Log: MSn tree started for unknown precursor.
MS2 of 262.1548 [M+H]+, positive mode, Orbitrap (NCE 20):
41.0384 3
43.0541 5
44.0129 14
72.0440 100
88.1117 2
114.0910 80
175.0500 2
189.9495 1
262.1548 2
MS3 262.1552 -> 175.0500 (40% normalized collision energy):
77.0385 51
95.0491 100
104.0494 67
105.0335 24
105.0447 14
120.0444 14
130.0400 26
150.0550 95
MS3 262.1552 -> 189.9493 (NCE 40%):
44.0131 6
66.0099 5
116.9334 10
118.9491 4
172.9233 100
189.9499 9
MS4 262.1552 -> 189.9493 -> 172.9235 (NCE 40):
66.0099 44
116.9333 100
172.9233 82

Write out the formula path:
C14H20N3O2+ -(C5H13N)-> C9H7N2O2+
Composition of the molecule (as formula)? C14H19N3O2. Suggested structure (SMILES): CCN(C(=O)NCc1noc2ccccc12)C(C)C.
